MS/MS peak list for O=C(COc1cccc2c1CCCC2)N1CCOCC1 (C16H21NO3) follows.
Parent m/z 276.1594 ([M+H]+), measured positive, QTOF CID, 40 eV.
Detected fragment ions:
161.0967/100%
100.0762/50%
91.0543/23%
146.0734/22%
120.0573/13%
105.0701/12%
86.0601/12%
119.0489/10%
107.0492/10%
88.0762/8%
133.1013/8%
121.0642/7%
131.0857/6%
148.0889/6%
131.0494/6%
